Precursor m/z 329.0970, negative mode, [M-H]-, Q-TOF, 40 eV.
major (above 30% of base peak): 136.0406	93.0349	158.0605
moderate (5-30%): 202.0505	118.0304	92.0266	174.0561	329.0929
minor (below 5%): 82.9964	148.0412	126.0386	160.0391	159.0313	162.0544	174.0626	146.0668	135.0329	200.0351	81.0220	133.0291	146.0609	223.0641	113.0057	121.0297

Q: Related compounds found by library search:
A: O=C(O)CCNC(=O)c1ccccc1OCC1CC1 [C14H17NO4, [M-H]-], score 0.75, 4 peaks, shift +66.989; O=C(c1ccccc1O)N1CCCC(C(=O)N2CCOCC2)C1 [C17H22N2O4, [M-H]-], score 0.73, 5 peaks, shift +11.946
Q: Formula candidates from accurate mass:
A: C7H14ClF3N10 (-0.2 ppm), C17H18N2O3S (+1.4 ppm), C15H20FO5P (+3.1 ppm), C14H22ClF3OS (+3.3 ppm), C11H23ClN2O5S (+8.0 ppm); 72 CHNOPSFCl formulas within 10 ppm
Q: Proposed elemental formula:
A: C17H18N2O3S
Q: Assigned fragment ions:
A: 158.0605 C10H8NO-, 136.0406 C7H6NO2-, 93.0349 C6H5O-
Q: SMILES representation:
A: CN1C(=O)CCC(NC(=O)c2cccc(O)c2)C1c1cccs1
